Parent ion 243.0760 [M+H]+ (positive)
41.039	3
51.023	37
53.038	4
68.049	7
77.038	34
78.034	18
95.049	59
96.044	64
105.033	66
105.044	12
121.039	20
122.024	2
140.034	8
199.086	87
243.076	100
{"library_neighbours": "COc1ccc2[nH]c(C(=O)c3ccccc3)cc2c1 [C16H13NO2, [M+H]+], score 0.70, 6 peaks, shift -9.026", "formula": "C13H10N2O3", "fragments": "199.086 C12H11N2O+; 105.033 C7H5O+; 96.044 C5H6NO+", "groups": "carboxylic acid; amide; benzene ring; pyridine", "smiles": "O=C(Nc1cnccc1C(=O)O)c1ccccc1", "instrument": "Orbitrap ID-X, MSn scans merged into one pseudo-MS2", "collision_energy": "NCE 20/30/40/60 merged"}
